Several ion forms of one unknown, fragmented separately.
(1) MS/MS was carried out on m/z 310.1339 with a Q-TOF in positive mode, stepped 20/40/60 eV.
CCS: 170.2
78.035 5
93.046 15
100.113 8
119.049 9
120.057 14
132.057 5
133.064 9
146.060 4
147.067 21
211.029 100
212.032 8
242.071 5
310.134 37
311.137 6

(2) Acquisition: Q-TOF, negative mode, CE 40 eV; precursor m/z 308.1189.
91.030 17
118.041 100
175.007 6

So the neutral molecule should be 309.1266 from 310.1339 as [M+H]+, 309.1262 from 308.1189 as [M-H]-.
{"formula": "C13H19N5O2S", "fragments": "from the [M+H]+ precursor, 211.029 C7H7N4O2S+; 147.067 C7H7N4+; 132.057 C7H6N3+; 120.057 C6H6N3+; 100.113 C6H14N+", "smiles": "CC(C1CC1)N(C)S(=O)(=O)NCc1nnc2ccccn12"}
